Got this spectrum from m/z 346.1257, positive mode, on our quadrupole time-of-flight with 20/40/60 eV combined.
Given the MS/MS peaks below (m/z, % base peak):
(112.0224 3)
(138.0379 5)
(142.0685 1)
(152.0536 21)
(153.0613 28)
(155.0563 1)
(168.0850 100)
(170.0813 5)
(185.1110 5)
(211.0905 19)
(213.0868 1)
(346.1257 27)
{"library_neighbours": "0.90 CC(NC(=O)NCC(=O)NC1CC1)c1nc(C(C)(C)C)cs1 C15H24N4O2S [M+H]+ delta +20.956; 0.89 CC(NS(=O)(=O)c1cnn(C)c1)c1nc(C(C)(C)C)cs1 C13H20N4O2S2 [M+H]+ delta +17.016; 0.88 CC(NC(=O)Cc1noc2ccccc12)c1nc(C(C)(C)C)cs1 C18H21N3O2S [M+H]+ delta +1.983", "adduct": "[M+H]+", "formula": "C14H23N3O3S2", "fragments": "211.0905 C10H15N2OS+; 168.0850 C9H14NS+; 153.0613 C8H11NS+; 152.0536 C8H10NS+; 138.0379 C7H8NS+", "rdbe": "5", "smiles": "CC(NC(=O)NC1CCS(=O)(=O)C1)c1nc(C(C)(C)C)cs1"}
